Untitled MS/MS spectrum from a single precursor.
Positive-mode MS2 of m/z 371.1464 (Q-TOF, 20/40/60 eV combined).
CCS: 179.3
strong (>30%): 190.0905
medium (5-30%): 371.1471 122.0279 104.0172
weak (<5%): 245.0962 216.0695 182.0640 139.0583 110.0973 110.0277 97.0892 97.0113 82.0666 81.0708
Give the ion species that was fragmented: [M+H]+. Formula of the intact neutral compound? C17H26N2O3S2. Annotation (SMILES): CC(C)(CNC(=O)N1CCC2(CCC2)S(=O)(=O)CC1)c1cccs1. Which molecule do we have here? N-[2-methyl-2-(thiophen-2-yl)propyl]-5,5-dioxo-5lambda6-thia-8-azaspiro[3.6]decane-8-carboxamide.
